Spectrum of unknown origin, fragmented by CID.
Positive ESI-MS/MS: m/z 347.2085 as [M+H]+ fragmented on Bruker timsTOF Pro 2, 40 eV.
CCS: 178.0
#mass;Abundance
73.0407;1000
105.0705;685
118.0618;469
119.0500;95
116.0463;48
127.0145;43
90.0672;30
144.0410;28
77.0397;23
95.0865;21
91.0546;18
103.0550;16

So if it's [M+H]+, the molecule itself is 347.2085 - 1.0073 = 346.2012 Da.
Candidate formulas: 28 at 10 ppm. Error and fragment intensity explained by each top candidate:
C15H27FN4O4 -1.2 ppm, 100%
C18H26N4O3 +2.1 ppm, 100%
C11H23FN10O2 +6.6 ppm, 100%
Parsimony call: C18H26N4O3 (+2.1 ppm, RDBE 8) beats C15H27FN4O4, which covers the fragments equally but needs more heteroatom kinds.
What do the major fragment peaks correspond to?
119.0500 C8H7O+, loss of C10H20N4O2
118.0618 C3H8N3O2+, loss of C15H19NO
116.0463 C3H6N3O2+, loss of C15H21NO
105.0705 C8H9+, loss of C10H18N4O3
73.0407 C2H5N2O+, loss of C16H22N2O2
Substructures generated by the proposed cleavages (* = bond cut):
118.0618 *NC(C(N)=O)C(N)=O
116.0463 *NC(C(N)=O)C(N)=O
What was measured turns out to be Cc1ccccc1C1(CNC(=O)NC(C(N)=O)C(N)=O)CCCCC1, i.e. C18H26N4O3.
